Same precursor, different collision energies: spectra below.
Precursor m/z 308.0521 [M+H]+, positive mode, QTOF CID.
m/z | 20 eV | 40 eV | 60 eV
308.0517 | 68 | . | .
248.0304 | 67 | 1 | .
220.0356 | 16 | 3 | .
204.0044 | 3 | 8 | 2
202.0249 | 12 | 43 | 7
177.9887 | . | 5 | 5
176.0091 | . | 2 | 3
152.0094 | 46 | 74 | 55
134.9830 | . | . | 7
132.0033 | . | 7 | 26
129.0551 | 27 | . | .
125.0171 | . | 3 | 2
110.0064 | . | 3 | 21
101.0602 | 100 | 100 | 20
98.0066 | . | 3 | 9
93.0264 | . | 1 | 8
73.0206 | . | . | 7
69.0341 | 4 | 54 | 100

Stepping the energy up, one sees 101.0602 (C5H9O2+) lose its lead to 69.0341 (C4H5O+).
FRAGMENTS: 248.0304 C8H8F2N3O2S+; 129.0551 C6H9O3+; 101.0602 C5H9O2+; 69.0341 C4H5O+
FORMULA: C10H11F2N3O4S
SMILES: COC(=O)C1CCC(C(=O)Nc2nnc(C(F)F)s2)O1
